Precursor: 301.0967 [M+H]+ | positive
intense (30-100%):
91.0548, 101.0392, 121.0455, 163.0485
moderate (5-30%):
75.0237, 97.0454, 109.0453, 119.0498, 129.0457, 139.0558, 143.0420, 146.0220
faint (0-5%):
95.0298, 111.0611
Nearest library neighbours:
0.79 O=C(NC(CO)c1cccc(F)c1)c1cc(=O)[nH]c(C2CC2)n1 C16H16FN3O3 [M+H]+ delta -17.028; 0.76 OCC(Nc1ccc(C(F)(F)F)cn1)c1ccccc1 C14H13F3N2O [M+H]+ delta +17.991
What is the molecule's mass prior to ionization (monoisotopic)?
300.0886
Anyone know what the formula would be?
C14H12F4N2O
Do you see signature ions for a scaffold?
109.0453 = fluorobenzyl
Structure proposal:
OCC(Nc1ccc(C(F)(F)F)cn1)c1cccc(F)c1
Instrument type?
Bruker timsTOF Pro 2
Which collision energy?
40 eV
